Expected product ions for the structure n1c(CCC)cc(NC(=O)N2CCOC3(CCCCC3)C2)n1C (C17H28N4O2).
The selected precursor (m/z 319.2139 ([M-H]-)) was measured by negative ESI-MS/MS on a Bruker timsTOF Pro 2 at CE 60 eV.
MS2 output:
94.0409 100 C4H4N3-
95.0506 158 C6H7O-
97.0658 110 C6H9O-
123.0808 999 C8H11O-
136.0876 59 C7H10N3-
138.1033 201 C7H12N3-
CCS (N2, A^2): 188.4
